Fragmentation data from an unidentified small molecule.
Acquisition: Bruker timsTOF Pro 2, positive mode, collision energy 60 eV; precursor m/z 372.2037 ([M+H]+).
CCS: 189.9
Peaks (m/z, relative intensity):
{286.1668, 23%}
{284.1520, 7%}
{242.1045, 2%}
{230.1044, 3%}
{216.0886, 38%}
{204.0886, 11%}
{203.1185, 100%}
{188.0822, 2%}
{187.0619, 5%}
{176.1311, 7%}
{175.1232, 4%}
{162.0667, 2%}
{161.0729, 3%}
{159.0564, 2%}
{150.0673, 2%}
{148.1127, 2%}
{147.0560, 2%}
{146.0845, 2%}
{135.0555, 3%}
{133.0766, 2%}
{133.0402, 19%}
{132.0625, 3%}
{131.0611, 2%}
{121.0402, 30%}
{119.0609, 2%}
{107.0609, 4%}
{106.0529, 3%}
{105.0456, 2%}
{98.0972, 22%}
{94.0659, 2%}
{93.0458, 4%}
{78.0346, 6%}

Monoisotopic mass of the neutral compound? 371.1957
What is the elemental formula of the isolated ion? C19H26N5O3+
Peak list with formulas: 286.1668 C15H20N5O+; 284.1520 C15H18N5O+; 216.0886 C10H10N5O+; 203.1185 C12H15N2O+; 176.1311 C11H16N2+; 133.0402 C7H5N2O+; 121.0402 C6H5N2O+; 98.0972 C6H12N+
Annotation, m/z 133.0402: C7H5N2O+
Which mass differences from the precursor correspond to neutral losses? C4H8O2 (C4H8O2) to 284.1520
What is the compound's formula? C19H25N5O3
In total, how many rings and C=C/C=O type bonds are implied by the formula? 10
Substructure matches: carboxylic acid, amide, aniline nitrogen, pyridine, pyrazole
Structural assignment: CC(C)(C(=O)O)n1cc(NC(=O)c2ccc(N3CCCCCC3)nc2)cn1
